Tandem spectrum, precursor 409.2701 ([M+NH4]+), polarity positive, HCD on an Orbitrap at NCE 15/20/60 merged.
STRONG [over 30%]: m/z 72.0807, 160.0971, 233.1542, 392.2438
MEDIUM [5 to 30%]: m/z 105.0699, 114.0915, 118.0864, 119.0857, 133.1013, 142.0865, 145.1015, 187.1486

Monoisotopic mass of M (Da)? 391.2359. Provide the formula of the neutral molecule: C22H33NO5. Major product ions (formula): 392.2438 C22H34NO5+, 233.1542 C15H21O2+, 160.0971 C7H14NO3+, 114.0915 C6H12NO+, 72.0807 C4H10N+. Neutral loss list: H3N (ammonia from the adduct) to 392.2438. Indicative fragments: 72.0807 = valine immonium. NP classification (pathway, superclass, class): Terpenoids > Sesquiterpenoids > Drimane sesquiterpenoids. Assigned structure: CC(=O)NC(C(=O)OC1CCC(C)(C)C2CCC3=C(COC3=O)C12C)C(C)C. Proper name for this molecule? Purpuride. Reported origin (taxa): Penicillium purpurogenum.
